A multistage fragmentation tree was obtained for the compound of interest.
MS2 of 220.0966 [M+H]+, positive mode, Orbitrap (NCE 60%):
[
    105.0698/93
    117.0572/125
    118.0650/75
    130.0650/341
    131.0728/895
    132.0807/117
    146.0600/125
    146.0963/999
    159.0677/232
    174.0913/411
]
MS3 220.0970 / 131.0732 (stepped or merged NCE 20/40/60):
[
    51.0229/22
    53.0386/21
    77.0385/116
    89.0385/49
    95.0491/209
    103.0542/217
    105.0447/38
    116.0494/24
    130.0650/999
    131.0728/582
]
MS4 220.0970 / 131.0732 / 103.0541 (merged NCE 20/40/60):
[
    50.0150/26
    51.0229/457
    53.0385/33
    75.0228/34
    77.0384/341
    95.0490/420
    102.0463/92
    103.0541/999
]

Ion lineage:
C12H14NO3+, minus C3H5O3 gives C9H9N+, minus CH2N gives C8H7+
formula	C12H13NO3
smiles	CN1C(=O)CC(C)(C(=O)O)c2ccccc21
